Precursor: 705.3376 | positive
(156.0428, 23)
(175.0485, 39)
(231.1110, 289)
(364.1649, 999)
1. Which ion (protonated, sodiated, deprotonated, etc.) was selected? [2M+Na]+
2. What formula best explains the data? C19H23N3O3
3. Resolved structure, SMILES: CC(C)(C)n1nc(C(=O)OCc2ccccc2C(N)=O)cc1C1CC1
4. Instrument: Bruker timsTOF Pro 2
5. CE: stepped 20/40/60 eV
6. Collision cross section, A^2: 251.4
